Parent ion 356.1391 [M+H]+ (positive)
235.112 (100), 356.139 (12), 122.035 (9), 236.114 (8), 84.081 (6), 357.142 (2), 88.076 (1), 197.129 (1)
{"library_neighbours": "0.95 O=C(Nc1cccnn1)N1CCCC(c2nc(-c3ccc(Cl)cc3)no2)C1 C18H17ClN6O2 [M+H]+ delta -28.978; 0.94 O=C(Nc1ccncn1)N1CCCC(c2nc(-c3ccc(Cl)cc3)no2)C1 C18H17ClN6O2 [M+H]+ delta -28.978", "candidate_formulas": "C14H21N5O4S (+1.1 ppm), C11H22FN5O5S (-2.1 ppm), C10H21N5O9 (-5.9 ppm); 72 CHNOPSFCl formulas within 10 ppm", "formula": "C14H21N5O4S", "smiles": "O=C(Nc1ccnnc1)N1CCCC(S(=O)(=O)N2CCOCC2)C1", "instrument": "Bruker timsTOF Pro 2", "collision_energy": "20 eV", "ccs": "181.3"}
